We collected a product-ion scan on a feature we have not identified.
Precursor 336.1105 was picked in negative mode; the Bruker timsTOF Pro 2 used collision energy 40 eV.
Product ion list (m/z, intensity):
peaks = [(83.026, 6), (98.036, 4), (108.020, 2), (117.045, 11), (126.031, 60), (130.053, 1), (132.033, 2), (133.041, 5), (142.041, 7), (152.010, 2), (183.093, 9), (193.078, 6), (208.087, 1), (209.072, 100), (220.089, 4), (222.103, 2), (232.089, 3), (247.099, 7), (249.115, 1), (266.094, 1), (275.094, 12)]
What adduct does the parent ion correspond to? [M-H]-
Provide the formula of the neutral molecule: C17H15N5O3
Exam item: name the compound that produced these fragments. 5-amino-2,6-dioxo-N-[2-(phenylamino)phenyl]-1,2,3,6-tetrahydropyrimidine-4-carboxamide
Tentative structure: Nc1c(C(=O)Nc2ccccc2Nc2ccccc2)[nH]c(=O)[nH]c1=O
